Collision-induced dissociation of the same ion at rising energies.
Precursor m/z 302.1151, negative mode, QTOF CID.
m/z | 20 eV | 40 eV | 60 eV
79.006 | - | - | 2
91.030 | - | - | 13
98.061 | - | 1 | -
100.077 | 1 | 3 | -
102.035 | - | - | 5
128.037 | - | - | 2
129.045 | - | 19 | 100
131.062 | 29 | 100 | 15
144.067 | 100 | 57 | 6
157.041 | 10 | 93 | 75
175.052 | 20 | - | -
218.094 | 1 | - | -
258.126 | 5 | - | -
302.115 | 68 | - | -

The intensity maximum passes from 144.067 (C6H10NO3-) at low energy to 129.045 (C8H5N2-) at high energy.
Q: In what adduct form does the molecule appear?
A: [M-H]-
Q: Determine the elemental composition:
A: C15H17N3O4
Q: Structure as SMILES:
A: c1ccc2nc(CC(=O)N3CCOC(CC(=O)O)C3)cn2c1
